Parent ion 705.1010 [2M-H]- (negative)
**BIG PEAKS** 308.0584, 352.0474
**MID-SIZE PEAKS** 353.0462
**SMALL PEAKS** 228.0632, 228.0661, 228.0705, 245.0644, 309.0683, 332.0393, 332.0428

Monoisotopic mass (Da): 353.0545. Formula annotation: C13H14F3NO5S. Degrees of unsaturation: 6. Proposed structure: CC(CC(=O)Nc1cc(C(=O)O)cc(S(C)(=O)=O)c1)C(F)(F)F. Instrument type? Bruker timsTOF Pro 2. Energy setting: 40 eV. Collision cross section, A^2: 260.1.
